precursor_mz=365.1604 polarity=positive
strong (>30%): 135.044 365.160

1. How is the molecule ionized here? [M+H]+
2. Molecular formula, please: C20H20N4O3
3. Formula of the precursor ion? C20H21N4O3+
4. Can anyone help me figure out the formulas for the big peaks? 135.044 C8H7O2+
5. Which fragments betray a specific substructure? 135.044 = methylenedioxybenzyl or methoxybenzoyl
6. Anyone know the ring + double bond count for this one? 13
7. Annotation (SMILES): C1CN(C(=O)c2ccc(OC)cc2)CCN1c1ccc(-c2ccco2)nn1
8. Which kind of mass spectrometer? Orbitrap ID-X
9. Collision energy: NCE 20
